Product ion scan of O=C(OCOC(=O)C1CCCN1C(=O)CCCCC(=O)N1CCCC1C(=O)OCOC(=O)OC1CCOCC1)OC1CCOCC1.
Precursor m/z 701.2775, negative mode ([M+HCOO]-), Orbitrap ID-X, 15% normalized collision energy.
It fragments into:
Major: [145.050	497.213]
Moderate: [101.060	405.202]
